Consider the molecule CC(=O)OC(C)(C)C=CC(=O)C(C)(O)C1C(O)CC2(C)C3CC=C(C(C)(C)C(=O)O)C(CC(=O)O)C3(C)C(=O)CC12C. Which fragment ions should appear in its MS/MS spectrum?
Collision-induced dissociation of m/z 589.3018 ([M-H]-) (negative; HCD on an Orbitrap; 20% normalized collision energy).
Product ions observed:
big peaks (over 30%) | 59.0135 [C2H3O2-] / 135.0813 [C9H11O-] / 331.1902 [C20H27O4-] / 589.3000 [C32H45O10-]
